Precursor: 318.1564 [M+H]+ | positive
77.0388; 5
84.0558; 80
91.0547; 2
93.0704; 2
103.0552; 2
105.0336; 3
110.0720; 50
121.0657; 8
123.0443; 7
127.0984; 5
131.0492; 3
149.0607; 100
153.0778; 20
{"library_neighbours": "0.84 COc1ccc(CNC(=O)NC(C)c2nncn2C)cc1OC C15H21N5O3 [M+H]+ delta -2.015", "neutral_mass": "317.1488", "formula": "C15H19N5O3", "smiles": "O1CCOc2ccc(CNC(=O)NC(C)c3nncn3C)cc21", "instrument": "Bruker timsTOF Pro 2", "collision_energy": "40 eV", "ccs": "172.4"}
